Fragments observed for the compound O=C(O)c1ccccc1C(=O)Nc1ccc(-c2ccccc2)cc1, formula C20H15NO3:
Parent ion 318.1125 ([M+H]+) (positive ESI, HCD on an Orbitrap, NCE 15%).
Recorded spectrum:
mz,intensity,formula
300.103,57,C20H14NO2+
170.097,999,C12H12N+
149.023,355,C8H5O3+
